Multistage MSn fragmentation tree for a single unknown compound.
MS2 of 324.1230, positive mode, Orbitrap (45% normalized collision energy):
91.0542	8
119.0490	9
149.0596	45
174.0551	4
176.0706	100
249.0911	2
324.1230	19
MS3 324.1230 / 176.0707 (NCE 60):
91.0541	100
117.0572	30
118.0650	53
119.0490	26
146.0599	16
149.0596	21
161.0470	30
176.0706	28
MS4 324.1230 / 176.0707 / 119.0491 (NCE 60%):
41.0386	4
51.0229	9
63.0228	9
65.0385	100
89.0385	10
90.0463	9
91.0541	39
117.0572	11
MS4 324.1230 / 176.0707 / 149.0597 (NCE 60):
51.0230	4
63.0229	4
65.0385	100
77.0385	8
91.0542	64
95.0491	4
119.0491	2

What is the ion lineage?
C19H18NO4+, minus C9H8O2 gives C10H10NO2+, minus C2H3NO gives C8H7O+
C19H18NO4+, minus C9H8O2 gives C10H10NO2+, minus CHN gives C9H9O2+
{"adduct": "[M+H]+", "formula": "C19H17NO4", "smiles": "c1cc2c(c3c1CC1c4cc5c(cc4CCN1C3)OCO5)OCO2", "name": "(S)-Stylopine"}
